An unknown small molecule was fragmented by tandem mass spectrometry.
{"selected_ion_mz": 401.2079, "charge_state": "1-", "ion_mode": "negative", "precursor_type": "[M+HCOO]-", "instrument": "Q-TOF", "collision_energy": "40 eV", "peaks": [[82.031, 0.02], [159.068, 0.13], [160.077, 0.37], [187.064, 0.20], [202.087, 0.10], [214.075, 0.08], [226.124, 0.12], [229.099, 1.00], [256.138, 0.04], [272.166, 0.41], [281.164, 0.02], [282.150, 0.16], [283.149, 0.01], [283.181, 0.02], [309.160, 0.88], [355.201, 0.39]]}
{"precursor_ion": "C22H29N2O5-", "fragments": "309.160 C19H21N2O2-; 272.166 C17H22NO2-; 229.099 C13H13N2O2-", "formula": "C21H28N2O3", "groups": "amide, benzene ring", "smiles": "CCOC1CC(NC(=O)c2ccc(C(=O)NC3CC3)cc2)C12CCCC2", "name": "N1-cyclopropyl-N4-{3-ethoxyspiro[3.4]octan-1-yl}benzene-1,4-dicarboxamide"}
